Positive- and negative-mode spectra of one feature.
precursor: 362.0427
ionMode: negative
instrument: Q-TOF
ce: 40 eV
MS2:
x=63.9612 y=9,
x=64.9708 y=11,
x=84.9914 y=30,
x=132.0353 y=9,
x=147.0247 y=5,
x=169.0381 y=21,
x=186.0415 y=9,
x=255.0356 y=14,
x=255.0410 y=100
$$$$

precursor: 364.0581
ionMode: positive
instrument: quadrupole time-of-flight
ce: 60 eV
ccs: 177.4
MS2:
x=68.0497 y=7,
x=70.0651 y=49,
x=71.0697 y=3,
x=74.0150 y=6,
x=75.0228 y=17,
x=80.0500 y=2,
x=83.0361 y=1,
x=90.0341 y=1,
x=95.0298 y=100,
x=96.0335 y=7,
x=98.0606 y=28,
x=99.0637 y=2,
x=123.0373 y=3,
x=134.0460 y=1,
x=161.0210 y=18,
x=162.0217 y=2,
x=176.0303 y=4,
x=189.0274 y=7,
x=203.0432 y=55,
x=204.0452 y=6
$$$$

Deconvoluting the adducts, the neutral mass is 363.0500 from 362.0427 as [M-H]-; 363.0508 from 364.0581 as [M+H]+.
1. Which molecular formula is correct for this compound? C13H12F3N3O4S
2. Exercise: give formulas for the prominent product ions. from the [M-H]- precursor, 84.9914 CF3O-, 64.9708 HO2S-, 63.9612 O2S-
3. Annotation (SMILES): c1(-c2noc(C3CCN(C)S3(=O)=O)n2)ccc(OC(F)(F)F)cc1
